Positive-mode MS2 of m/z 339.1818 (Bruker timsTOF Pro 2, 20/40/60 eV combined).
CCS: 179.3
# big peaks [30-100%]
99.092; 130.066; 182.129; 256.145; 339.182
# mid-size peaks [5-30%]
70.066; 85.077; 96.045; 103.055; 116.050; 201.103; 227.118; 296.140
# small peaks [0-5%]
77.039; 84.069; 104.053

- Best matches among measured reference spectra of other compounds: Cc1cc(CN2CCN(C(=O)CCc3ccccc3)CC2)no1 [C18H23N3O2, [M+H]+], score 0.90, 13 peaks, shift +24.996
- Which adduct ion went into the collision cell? [M+H]+
- Provide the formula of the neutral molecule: C19H22N4O2
- Determine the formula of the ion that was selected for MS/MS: C19H23N4O2+
- Fragment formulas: 296.140 C17H18N3O2+, 256.145 C15H18N3O+, 227.118 C14H15N2O+, 182.129 C9H16N3O+, 130.066 C9H8N+, 103.055 C8H7+, 99.092 C5H11N2+, 96.045 C5H6NO+
- Total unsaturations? 11
- Molecular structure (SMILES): Cc1cc(CN2CCN(C(=O)CCc3ccc(C#N)cc3)CC2)on1
